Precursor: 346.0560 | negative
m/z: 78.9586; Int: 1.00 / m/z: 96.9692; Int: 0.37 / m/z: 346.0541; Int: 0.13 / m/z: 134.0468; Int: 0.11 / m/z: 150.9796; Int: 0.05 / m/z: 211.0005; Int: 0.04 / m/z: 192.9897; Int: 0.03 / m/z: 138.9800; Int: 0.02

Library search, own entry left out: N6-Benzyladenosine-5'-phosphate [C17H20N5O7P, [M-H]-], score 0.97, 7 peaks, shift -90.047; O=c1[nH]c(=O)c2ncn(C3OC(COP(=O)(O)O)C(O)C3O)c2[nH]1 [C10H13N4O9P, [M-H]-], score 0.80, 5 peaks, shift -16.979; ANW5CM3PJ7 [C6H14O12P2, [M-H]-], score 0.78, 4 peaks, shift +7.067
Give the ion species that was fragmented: [M-H]-
MONOISOTOPIC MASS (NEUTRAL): 347.0631
Empirical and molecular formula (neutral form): C10H14N5O7P
What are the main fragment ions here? 211.0005 C5H8O7P-, 150.9796 C3H4O5P-, 134.0468 C5H4N5-, 96.9692 H2O4P-, 78.9586 O3P-
What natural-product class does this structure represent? Carbohydrates; Nucleosides
Molecular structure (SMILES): O(CC1OC(n2cnc3c(N)ncnc32)C(O)C1O)P(=O)(O)O
Library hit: 5'-adenylic acid
Which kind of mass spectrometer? Orbitrap ID-X
Collision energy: NCE 30%
